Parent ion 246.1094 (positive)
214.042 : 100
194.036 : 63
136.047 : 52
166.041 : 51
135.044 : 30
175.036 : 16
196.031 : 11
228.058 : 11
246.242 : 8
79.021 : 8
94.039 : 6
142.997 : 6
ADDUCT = [M+Na]+
NEUTRAL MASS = 223.1208
FORMULA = C12H17NO3
PRECURSOR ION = C12H17NNaO3+
FRAGMENTS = 175.036 C8H8NaO3+, 142.997 C6H2NNaO2+, 135.044 C8H7O2+
SMILES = O=C(O)C1CC=CCC1C(=O)N1CCCC1
INSTRUMENT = Orbitrap ID-X
COLLISION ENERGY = NCE 30
